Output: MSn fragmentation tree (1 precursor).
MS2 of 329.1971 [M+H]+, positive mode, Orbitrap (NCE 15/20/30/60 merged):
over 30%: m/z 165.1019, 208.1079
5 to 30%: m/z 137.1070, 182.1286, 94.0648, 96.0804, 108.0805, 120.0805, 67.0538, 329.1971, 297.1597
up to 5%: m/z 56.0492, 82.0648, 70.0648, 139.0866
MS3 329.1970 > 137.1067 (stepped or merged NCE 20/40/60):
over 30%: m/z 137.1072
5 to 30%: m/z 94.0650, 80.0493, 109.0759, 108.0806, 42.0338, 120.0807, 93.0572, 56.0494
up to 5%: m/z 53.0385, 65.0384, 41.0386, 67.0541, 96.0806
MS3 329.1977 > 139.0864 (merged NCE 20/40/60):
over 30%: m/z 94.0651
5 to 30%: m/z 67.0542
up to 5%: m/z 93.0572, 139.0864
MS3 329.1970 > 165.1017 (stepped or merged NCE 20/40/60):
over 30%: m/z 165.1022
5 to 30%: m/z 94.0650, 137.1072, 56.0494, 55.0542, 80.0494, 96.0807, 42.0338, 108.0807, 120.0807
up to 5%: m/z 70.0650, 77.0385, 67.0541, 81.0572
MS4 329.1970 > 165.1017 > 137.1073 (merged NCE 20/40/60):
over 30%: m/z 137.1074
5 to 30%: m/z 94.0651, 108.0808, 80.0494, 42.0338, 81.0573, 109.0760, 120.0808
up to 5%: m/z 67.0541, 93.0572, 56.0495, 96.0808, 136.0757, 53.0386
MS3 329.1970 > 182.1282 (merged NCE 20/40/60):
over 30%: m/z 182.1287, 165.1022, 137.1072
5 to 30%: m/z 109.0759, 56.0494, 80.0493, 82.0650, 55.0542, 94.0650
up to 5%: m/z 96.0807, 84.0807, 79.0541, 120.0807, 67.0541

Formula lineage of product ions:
C18H25N4O2+ -(C10H12N2O2)-> C8H13N2+
C18H25N4O2+ -(C11H14N2O)-> C7H11N2O+
C18H25N4O2+ -(C9H12N2O)-> C9H13N2O+ -(CO)-> C8H13N2+
C18H25N4O2+ -(C9H9NO)-> C9H16N3O+
1. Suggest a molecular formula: C18H24N4O2
2. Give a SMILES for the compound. c1(C)c(C2CCN(C(=O)NCCc3ccccc3)CC2)noc1N
3. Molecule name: 4-(5-AMINO-4-METHYL-1,2-OXAZOL-3-YL)-N-(2-PHENYLETHYL)PIPERIDINE-1-CARBOXAMIDE
